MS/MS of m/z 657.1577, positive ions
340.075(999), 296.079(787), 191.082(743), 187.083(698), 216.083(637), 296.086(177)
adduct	[2M+Na]+
neutral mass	317.0834
formula	C15H15N3O3S
instrument	Bruker timsTOF Pro 2
collision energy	40 eV
ccs	256.2
